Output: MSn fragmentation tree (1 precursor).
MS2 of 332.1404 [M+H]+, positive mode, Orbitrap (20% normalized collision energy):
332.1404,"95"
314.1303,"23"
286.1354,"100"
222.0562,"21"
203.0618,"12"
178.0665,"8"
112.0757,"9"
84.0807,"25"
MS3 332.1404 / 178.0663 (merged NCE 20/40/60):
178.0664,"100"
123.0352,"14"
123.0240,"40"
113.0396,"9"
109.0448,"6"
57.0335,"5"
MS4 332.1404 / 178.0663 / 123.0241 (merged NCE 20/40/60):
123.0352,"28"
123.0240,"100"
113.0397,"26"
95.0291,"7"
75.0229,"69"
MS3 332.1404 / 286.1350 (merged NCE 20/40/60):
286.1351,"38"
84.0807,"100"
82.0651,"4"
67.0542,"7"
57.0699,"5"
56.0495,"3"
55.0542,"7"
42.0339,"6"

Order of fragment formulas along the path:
C17H19FN3O3+, minus C7H10N2O2 gives C10H9FNO+, minus C3H5N gives C7H4FO+
C17H19FN3O3+, minus CH2O2 gives C16H17FN3O+
Question: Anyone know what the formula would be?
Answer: C17H18FN3O3
Question: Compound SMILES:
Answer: Cc1oc(-c2ccccc2F)nc1C(=O)NC1C(=O)NCCC1C
